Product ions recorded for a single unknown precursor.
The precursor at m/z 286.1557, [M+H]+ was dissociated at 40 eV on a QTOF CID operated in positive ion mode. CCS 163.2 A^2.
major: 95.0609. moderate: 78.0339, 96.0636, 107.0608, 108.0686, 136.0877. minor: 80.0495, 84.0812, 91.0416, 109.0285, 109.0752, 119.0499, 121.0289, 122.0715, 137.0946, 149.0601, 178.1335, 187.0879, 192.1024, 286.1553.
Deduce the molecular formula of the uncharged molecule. C16H19N3O2. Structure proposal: CN(Cc1ccnc(N)c1)CC1COc2ccccc2O1.
